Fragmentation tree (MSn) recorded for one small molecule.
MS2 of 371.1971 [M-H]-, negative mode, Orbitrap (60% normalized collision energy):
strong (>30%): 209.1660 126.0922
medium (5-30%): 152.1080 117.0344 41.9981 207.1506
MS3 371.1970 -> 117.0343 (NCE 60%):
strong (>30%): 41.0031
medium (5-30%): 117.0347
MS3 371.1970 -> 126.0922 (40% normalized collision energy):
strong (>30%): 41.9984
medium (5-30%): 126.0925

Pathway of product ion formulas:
C21H27N2O4- -(C13H22N2O3)-> C8H5O-
C21H27N2O4- -(C14H15NO3)-> C7H12NO-
Composition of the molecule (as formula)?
C21H28N2O4
2D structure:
O=C(O)c1ccc(CC(=O)N2CCC(NC(=O)C3CCCCC3)CC2)cc1
